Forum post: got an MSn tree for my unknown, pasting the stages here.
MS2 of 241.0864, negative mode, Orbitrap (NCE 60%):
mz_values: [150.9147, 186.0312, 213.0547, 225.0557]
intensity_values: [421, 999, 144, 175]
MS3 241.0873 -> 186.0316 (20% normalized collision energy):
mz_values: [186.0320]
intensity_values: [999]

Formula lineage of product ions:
C15H13O3- -(C4H7)-> C11H6O3-
Which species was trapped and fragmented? [M-H]-. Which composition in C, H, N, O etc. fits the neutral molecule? C15H14O3. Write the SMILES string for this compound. O=C1C(=O)c2ccccc2C(O)=C1CC=C(C)C. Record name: lapachol. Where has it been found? Tabebuia rosea, Handroanthus impetiginosus, Tectona grandis, Newbouldia laevis and 15 more.
